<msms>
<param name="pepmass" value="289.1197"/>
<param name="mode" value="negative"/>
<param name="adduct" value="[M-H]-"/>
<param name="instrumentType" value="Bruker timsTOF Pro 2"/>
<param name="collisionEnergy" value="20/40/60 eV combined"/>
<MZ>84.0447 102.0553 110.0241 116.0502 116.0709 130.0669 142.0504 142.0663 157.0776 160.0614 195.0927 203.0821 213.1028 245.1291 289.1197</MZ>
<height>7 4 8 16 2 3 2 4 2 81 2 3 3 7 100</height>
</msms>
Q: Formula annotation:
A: C15H18N2O4
Q: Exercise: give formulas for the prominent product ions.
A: 160.0614 C6H10NO4-; 116.0502 C8H6N-; 110.0241 C5H4NO2-
Q: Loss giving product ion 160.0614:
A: C9H7N
Q: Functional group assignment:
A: carboxylic acid, amide, methoxy, benzene ring, indole
Q: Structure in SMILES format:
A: COC(C)C(=O)NC(Cc1c[nH]c2ccccc12)C(=O)O
Q: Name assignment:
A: 3-(1H-indol-3-yl)-2-(2-methoxypropanamido)propanoic acid
